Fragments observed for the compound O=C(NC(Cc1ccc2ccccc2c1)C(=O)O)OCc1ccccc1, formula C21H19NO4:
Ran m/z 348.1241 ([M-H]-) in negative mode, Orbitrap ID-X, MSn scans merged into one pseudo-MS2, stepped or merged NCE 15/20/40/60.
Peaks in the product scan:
S (above 30% of base peak):
240.0662 [C14H10NO3-], 153.0709 [C12H9-], 141.0707 [C11H9-]
M (5-30%):
197.0607 [C13H9O2-], 41.9983 [CNO-]
